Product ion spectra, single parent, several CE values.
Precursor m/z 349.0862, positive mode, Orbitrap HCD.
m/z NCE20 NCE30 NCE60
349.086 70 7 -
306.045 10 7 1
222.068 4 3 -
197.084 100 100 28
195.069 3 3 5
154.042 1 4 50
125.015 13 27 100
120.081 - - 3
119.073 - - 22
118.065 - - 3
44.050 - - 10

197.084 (C10H14ClN2+) dominates at low energy and 125.015 (C7H6Cl+) at high energy.
- How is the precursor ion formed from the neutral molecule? [M+H]+
- What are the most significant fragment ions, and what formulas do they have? 197.084 C10H14ClN2+; 154.042 C8H9ClN+; 125.015 C7H6Cl+; 119.073 C8H9N+
- Neutral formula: C18H18Cl2N2O
- SMILES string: O=C(Cc1ccc(Cl)cc1)N1CCN(c2ccc(Cl)cc2)CC1
- Identity: 2-(4-chlorophenyl)-1-[4-(4-chlorophenyl)piperazin-1-yl]ethanone
